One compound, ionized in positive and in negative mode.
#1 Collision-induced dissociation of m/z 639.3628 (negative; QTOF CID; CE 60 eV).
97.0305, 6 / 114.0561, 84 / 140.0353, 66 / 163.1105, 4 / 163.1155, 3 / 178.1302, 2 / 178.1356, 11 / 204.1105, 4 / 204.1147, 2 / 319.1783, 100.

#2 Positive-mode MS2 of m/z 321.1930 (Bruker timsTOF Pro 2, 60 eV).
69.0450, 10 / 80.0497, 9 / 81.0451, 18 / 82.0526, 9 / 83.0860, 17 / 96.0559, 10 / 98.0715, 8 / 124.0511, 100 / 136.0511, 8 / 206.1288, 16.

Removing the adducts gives 320.1850 from 639.3628 as [2M-H]-; 320.1857 from 321.1930 as [M+H]+.
Formula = C16H24N4O3
Fragments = from the [2M-H]- precursor, 319.1783 C16H23N4O3-, 178.1356 C10H16N3-, 140.0353 C6H6NO3-, 114.0561 C5H8NO2-, 97.0305 C5H5O2-
Smiles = Cn1cc(NC(=O)NC2CC(C(=O)O)C2)c(C2CCCCC2)n1
Name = 3-{[(3-cyclohexyl-1-methyl-1H-pyrazol-4-yl)carbamoyl]amino}cyclobutane-1-carboxylic acid
